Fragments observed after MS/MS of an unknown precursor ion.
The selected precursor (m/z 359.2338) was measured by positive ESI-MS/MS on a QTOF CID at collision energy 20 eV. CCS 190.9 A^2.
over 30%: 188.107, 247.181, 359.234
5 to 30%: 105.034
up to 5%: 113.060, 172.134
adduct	[M+H]+
neutral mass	358.2256
precursor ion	C21H31N2O3+
fragments	247.181 C15H23N2O+; 188.107 C12H14NO+; 105.034 C7H5O+
diagnostic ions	105.034 = benzoyl
formula	C21H30N2O3
groups	amide; benzene ring; piperidine
smiles	CCCN(C(=O)C1CCOC1C)C1CCN(C(=O)c2ccccc2)CC1
name	N-(1-benzoylpiperidin-4-yl)-2-methyl-N-propyloxolane-3-carboxamide
